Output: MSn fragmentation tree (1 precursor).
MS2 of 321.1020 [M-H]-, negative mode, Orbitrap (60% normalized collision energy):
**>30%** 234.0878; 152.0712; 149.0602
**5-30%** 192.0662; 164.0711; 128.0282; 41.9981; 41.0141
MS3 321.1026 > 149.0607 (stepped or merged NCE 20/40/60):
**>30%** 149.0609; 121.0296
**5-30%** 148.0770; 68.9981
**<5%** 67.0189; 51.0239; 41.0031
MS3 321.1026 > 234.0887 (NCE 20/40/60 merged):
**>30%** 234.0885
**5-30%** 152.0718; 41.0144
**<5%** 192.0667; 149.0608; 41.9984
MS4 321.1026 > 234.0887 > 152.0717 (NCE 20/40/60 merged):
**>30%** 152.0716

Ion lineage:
C14H17N4O3S- -(C5H8N4OS)-> C9H9O2-
{"formula": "C14H18N4O3S", "smiles": "CCc1nnc(NC(=O)CN2C(=O)C3CCCCC3C2=O)s1"}
